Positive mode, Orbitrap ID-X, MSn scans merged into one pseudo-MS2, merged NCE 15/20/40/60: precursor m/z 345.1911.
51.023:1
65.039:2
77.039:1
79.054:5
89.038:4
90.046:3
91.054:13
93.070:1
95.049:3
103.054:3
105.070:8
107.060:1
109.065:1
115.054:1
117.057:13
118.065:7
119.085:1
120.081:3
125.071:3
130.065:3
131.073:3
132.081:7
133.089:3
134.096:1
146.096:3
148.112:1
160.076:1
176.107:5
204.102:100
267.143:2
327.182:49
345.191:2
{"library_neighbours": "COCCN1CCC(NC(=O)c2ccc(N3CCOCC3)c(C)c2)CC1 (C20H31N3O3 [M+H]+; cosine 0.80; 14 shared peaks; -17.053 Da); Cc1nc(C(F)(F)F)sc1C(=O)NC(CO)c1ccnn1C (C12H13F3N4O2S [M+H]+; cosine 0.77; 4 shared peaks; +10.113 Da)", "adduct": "[M+H]+", "neutral_mass": "344.1848", "formula": "C18H24N4O3", "groups": "amide; alcohol; aniline nitrogen; benzene ring; morpholine; pyrazole", "smiles": "Cc1cc(C(=O)NCC(O)c2ccnn2C)ccc1N1CCOCC1"}
